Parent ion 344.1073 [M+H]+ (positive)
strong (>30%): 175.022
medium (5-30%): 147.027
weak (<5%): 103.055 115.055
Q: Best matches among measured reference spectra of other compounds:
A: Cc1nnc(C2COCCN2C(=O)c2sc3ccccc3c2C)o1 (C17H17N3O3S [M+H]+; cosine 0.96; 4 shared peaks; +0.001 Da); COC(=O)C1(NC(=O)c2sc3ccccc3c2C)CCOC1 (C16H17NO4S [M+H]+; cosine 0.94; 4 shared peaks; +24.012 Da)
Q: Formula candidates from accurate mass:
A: C17H17N3O3S (+2.8 ppm), C12H23FNO5PS (-5.3 ppm), C10H11F6N7 (+5.9 ppm), C7H18ClF4N7S (+9.1 ppm); 80 CHNOPSFCl formulas within 10 ppm
Q: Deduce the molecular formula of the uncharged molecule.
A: C17H17N3O3S
Q: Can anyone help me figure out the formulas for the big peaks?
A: 175.022 C10H7OS+; 147.027 C9H7S+
Q: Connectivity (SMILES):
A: Cc1noc(C2CC(O)CN2C(=O)c2sc3ccccc3c2C)n1
Q: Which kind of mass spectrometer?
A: Bruker timsTOF Pro 2
Q: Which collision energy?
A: stepped 20/40/60 eV
Q: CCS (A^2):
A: 176.5
